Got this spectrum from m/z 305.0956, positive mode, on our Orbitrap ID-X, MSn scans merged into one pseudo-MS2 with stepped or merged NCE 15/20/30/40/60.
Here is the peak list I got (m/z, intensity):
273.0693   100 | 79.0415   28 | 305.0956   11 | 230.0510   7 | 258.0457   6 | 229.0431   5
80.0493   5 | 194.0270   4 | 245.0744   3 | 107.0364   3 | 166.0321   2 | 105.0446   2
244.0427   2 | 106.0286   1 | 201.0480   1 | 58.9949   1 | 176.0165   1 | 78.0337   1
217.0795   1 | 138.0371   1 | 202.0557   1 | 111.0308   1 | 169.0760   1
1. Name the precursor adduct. [M+H]+
2. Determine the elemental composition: C15H16N2O3S
3. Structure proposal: CCc1c(C)sc(NC(=O)c2ccncc2)c1C(=O)OC
